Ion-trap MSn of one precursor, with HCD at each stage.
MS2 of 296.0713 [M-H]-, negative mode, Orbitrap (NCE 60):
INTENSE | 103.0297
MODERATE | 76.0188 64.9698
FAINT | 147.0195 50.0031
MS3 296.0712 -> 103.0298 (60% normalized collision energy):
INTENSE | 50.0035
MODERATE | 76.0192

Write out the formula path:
C12H14N3O4S- -(C6H11NO4S)-> C6H3N2-
Candidate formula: C12H15N3O4S
Tentative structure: CC(C)CN(CC(=O)O)S(=O)(=O)c1cncc(C#N)c1
